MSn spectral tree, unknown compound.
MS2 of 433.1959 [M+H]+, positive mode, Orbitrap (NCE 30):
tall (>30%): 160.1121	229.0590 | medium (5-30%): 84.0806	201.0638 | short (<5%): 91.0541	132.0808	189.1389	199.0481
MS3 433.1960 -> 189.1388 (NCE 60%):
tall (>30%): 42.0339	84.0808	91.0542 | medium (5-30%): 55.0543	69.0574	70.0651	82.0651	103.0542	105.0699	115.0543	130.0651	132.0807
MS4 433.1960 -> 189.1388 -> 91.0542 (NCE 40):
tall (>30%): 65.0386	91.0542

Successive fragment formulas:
C21H24F3N6O+ -(C9H7F3N4O)-> C12H17N2+ -(C5H10N2)-> C7H7+
Q: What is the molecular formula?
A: C21H23F3N6O
Q: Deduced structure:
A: COc1ccc(-n2nnnc2C(F)(F)F)cc1CNC1CCCNC1c1ccccc1
Q: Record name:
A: Vofopitant
